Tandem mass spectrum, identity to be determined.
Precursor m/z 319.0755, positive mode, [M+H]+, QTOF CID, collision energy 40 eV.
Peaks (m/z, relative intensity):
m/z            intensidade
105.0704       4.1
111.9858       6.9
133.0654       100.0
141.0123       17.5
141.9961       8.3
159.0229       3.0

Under [M+H]+, neutral M equals 319.0755 - 1.0073 = 318.0682 Da.
Mass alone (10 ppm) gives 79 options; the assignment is C15H14N2O4S, error +2.5 ppm, RDBE 10.
Going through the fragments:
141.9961 C5H4NO2S+, loss of C10H11NO2
141.0123 C5H5N2OS+, loss of C10H10O3
133.0654 C9H9O+, loss of C6H6N2O3S
111.9858 C4H2NOS+, loss of C11H13NO3
105.0704 C8H9+, loss of C7H6N2O4S
Matched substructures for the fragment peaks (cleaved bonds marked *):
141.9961 *Cc1nc(C(=O)O)cs1
133.0654 *Cc1ccc2c(c1)CCO2
111.9858 *C(=O)c1csc(*)n1
Answer: C15H14N2O4S, O=C(Cc1ccc2c(c1)CCO2)NCc1nc(C(=O)O)cs1
